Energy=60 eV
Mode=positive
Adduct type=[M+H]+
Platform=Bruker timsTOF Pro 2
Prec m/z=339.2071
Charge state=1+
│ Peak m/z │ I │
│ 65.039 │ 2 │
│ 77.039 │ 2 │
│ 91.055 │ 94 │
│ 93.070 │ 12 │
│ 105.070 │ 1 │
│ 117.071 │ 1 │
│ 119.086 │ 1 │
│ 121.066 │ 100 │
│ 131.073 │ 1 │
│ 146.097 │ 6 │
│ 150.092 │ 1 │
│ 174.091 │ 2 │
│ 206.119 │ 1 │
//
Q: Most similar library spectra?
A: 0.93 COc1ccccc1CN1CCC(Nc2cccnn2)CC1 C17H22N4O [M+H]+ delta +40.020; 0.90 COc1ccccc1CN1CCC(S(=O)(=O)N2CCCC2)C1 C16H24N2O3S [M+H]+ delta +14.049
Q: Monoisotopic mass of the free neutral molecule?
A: 338.1994
Q: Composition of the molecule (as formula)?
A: C21H26N2O2
Q: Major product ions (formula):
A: 121.066 C8H9O+, 93.070 C7H9+, 91.055 C7H7+
Q: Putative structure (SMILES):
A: COc1ccccc1CC(=O)NCCCN1CCc2ccccc2C1
